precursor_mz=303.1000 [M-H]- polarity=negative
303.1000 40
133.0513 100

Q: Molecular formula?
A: C16H12N6O
Q: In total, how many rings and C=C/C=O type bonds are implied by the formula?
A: 14
Q: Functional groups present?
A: amide; benzene ring; pyridine
Q: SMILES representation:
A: Cc1nnc2ccc(C(=O)Nc3cccc4ncccc34)nn12
Q: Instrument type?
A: Orbitrap ID-X
Q: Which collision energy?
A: NCE 20%
